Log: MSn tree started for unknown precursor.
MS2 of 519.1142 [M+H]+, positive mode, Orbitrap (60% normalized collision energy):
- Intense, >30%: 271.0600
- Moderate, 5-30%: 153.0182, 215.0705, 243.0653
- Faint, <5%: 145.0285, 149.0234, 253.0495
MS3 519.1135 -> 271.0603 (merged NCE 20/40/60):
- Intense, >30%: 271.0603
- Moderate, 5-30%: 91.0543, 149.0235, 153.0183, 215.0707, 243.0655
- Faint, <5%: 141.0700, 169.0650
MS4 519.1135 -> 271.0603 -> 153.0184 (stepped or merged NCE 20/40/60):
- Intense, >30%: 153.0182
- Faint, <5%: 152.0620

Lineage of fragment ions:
C24H23O13+ -(C9H12O8)-> C15H11O5+ -(C8H6O)-> C7H5O4+
{"formula": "C24H22O13", "smiles": "O=C(O)CC(=O)OCC1OC(Oc2cc(O)c3c(=O)c(-c4ccc(O)cc4)coc3c2)C(O)C(O)C1O", "name": "Malonylgenistin"}
